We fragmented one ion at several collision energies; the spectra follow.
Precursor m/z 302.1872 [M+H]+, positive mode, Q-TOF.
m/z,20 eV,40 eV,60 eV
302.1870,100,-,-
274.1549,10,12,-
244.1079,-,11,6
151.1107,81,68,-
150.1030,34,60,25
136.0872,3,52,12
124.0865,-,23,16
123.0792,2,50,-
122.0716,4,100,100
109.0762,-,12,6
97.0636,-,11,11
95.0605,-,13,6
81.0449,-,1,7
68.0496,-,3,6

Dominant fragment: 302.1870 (C17H24N3O2+) at low energy, 122.0716 (C6H8N3+) at high energy.
Fragments	274.1549 C15H20N3O2+; 244.1079 C13H14N3O2+; 150.1030 C8H12N3+; 136.0872 C7H10N3+; 124.0865 C6H10N3+; 123.0792 C8H11O+; 122.0716 C6H8N3+; 97.0636 C6H9O+
Formula	C17H23N3O2
Smiles	CCc1ccc(OCc2nnc(C3CCC3)n2C)c(OC)c1
